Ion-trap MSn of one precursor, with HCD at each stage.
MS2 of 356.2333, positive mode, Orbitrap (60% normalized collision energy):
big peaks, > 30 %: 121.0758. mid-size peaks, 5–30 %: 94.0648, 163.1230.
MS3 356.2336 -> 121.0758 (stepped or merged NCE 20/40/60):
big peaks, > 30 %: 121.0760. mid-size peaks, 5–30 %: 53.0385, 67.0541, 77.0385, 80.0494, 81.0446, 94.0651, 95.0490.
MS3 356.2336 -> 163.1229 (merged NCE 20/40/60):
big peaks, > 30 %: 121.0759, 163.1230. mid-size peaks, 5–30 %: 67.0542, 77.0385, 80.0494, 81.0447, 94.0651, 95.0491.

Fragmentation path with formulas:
C21H30N3O2+ -(C14H21NO2)-> C7H9N2+
C21H30N3O2+ -(C11H15NO2)-> C10H15N2+
What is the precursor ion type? [M+H]+. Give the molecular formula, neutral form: C21H29N3O2. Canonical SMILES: CC(C)Oc1cccc(CC(=O)NC2CCCc3cn(C(C)C)nc32)c1.
